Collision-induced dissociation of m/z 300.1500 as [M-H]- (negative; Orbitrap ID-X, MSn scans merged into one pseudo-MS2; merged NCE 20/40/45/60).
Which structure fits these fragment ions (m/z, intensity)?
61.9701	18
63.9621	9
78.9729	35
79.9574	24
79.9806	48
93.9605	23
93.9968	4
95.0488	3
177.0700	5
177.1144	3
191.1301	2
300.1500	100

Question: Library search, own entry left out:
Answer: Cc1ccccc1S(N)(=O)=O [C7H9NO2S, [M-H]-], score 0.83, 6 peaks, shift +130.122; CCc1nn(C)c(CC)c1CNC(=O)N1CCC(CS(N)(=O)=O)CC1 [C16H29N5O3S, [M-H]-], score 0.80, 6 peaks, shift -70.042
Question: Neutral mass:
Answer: 301.1572
Question: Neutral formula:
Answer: C12H23N5O2S
Question: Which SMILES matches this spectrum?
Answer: CCn1c(C)nnc1CN1CCCCC1CS(N)(=O)=O
